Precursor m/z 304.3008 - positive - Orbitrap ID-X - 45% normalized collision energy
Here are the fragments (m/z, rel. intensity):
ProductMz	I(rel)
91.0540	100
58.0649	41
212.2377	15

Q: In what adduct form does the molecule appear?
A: [M]+
Q: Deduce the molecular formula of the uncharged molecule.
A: C21H38N+
Q: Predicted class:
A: Phenylmethylamines
Q: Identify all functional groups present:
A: quaternary ammonium, benzene ring, long alkyl chain
Q: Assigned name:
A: Benzododecinium
Q: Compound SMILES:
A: CCCCCCCCCCCC[N+](C)(C)Cc1ccccc1
